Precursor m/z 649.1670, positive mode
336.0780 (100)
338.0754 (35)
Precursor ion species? [2M+Na]+
Suggest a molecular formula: C15H17ClFNO3
RDBE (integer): 7
Instrument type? Bruker timsTOF Pro 2
CE: 20 eV
Collision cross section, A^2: 240.7
